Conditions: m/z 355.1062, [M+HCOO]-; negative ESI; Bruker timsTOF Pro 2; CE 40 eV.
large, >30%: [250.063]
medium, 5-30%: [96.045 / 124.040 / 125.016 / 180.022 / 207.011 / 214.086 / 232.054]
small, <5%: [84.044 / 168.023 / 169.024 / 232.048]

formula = C15H19ClN2O3
smiles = Cc1c(Cl)cccc1C(=O)N1CCCC(O)(CC(N)=O)C1
